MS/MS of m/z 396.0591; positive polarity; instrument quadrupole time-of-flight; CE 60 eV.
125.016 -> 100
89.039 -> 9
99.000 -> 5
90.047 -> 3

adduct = [M+H]+
candidate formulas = C10H21Cl2FN5O2PS (+0.9 ppm), C13H14ClF3N5O2P (-1.9 ppm), C17H15ClFN3O3S (+2.9 ppm); 195 CHNOPSFCl formulas within 10 ppm
formula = C17H15ClFN3O3S
precursor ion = C17H16ClFN3O3S+
fragments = 125.016 C7H6Cl+
diagnostic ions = 125.016 = chlorobenzyl
smiles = COc1cc(S(=O)(=O)Nc2ccnn2Cc2ccc(Cl)cc2)ccc1F
